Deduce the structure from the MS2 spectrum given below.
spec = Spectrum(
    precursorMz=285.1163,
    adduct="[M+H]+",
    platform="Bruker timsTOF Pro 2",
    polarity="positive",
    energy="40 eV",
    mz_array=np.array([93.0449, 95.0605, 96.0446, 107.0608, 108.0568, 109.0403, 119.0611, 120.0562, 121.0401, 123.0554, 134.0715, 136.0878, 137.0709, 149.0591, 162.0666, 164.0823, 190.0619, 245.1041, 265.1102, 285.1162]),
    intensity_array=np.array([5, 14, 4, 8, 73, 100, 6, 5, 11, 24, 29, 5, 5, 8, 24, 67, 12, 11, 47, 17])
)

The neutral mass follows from [M+H]+ as 285.1163 - 1.0073 = 284.1090 Da.
Formula: C12H14F2N4O2, +1.9 ppm, RDBE 7 (one of 28 candidates at 10 ppm).
Proposed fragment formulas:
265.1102 C12H14FN4O2+, loss of hydrogen fluoride (FH)
190.0619 C9H8N3O2+, loss of C3H7F2N
164.0823 C8H10N3O+, loss of C4H5F2NO
162.0666 C8H8N3O+, loss of C4H7F2NO
134.0715 C7H8N3+, loss of C5H7F2NO2
123.0554 C6H7N2O+, loss of C6H8F2N2O
95.0605 C5H7N2+, loss of C7H8F2N2O2
With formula C12H14F2N4O2, the structure that explains the spectrum is Cc1nc(-c2cnn(C)c2)oc1C(=O)NCC(C)(F)F.
